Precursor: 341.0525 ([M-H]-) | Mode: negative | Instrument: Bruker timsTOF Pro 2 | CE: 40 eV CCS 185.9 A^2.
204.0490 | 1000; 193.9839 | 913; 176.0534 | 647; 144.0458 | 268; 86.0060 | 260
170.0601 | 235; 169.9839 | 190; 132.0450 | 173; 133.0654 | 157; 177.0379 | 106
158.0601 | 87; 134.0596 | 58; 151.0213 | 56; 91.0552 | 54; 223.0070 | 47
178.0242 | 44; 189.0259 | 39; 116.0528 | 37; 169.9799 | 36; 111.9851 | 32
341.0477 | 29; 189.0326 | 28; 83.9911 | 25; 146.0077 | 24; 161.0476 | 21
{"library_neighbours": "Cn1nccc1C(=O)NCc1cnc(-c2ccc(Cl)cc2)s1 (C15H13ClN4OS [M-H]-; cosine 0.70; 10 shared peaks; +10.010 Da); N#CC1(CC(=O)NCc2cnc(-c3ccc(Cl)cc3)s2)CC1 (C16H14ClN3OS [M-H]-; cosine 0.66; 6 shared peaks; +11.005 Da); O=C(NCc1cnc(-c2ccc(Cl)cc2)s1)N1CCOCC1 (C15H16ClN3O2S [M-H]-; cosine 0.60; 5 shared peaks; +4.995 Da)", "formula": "C18H15ClN2OS", "fragments": "193.9839 C9H5ClNS-, 176.0534 C10H10NS-, 133.0654 C9H9O-, 132.0450 C8H6NO-, 86.0060 C3H4NS-", "smiles": "Cc1ccccc1C(=O)NCc1cnc(-c2ccc(Cl)cc2)s1"}
